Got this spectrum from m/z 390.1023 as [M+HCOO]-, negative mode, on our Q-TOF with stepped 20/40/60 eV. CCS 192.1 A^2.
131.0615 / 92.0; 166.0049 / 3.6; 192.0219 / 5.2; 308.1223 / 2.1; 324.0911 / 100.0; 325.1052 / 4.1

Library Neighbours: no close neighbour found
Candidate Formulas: C18H17ClFN3O (-0.9 ppm), C19H15N5S (-2.1 ppm), C11H24NO7PS (+8.7 ppm), C13H17F2N5O2S (-8.7 ppm); 75 CHNOPSFCl formulas within 10 ppm
Formula: C18H17ClFN3O
Fragments: 324.0911 C18H15ClN3O-, 192.0219 C10H7ClNO-, 131.0615 C8H7N2-
Rdbe: 11
Smiles: Cc1nc2ccccc2n1CCNC(=O)Cc1c(F)cccc1Cl
